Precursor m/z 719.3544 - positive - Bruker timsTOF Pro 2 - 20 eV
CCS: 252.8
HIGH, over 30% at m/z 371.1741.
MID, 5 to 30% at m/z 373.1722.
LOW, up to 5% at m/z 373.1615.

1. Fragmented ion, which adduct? [2M+Na]+
2. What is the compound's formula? C14H28N4O4S
